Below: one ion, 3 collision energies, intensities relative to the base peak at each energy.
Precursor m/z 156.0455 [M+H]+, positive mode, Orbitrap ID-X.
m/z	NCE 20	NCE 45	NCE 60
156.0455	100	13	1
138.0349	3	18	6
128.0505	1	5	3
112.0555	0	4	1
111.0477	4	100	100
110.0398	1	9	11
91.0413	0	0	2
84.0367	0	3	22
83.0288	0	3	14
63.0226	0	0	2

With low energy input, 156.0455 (C7H7FNO2+) is the prominent product ion; with high energy input, 111.0477 (C6H6FN+) is.
Q: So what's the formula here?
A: C7H6FNO2
Q: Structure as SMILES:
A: c1c(F)cncc1CC(=O)O
